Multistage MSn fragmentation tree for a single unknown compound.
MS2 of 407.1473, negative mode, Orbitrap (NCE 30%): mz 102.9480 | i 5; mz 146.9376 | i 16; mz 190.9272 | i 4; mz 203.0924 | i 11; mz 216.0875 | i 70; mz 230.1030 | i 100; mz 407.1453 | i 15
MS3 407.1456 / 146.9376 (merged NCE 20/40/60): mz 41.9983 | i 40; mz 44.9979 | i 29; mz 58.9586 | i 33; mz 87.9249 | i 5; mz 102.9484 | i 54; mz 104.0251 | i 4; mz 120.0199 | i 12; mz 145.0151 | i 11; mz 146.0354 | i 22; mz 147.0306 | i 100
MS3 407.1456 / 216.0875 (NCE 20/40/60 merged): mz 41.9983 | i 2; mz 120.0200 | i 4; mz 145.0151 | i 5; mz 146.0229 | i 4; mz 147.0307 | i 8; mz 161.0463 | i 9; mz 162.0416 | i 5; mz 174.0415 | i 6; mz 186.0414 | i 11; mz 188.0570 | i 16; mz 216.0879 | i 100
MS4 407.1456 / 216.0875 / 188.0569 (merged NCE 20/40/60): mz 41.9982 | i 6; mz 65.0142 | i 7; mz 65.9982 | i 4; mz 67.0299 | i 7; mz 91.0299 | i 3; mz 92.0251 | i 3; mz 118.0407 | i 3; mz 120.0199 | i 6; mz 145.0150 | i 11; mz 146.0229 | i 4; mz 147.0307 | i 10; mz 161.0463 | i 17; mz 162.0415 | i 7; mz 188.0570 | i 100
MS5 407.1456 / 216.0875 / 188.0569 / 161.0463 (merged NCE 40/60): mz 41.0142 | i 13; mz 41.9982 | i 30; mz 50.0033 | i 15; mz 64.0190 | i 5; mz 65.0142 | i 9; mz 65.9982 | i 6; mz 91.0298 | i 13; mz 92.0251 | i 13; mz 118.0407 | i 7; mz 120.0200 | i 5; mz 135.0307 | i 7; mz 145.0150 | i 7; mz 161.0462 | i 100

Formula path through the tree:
C20H19N6O4-, minus C10H9NO3 gives C10H10N5O-, minus C2H4 gives C8H6N5O-, minus CHN gives C7H5N4O-
1. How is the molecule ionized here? [M-H]-
2. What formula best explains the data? C20H20N6O4
3. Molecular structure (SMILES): COC(=O)c1ccc(NC(=O)Cn2cnc3nc(N4CCCC4)ncc3c2=O)cc1
